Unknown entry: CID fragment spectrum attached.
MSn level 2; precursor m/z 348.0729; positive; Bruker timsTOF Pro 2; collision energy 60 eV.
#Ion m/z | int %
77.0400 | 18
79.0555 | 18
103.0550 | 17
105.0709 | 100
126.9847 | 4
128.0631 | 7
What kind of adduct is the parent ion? [M+H]+
Molecular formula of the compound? C17H17NO3S2
Deduced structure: C#CCN(Cc1ccc(C)cc1)C(=O)c1sccc1S(C)(=O)=O
